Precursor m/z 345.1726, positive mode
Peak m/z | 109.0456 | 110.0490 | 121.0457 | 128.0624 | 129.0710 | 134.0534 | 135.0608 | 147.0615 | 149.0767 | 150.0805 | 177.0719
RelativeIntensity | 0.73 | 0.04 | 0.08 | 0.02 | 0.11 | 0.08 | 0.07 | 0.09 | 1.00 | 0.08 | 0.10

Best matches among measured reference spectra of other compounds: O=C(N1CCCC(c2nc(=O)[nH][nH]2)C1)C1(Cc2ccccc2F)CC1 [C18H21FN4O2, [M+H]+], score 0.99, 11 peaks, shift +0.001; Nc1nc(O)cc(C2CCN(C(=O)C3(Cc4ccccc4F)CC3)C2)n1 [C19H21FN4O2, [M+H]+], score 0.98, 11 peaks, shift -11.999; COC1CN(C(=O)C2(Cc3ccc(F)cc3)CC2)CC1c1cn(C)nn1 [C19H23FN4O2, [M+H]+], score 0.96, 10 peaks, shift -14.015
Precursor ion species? [M+H]+
Proposed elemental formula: C18H21FN4O2
Characteristic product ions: 109.0456 = fluorobenzyl
Detected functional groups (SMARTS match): amide, alcohol, benzene ring, pyrrolidine, aryl fluoride
Proposed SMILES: O=C(N1CCC(O)(Cn2ccnn2)C1)C1(Cc2ccccc2F)CC1
Instrument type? Bruker timsTOF Pro 2
Energy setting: 40 eV
Collision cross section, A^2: 174.7
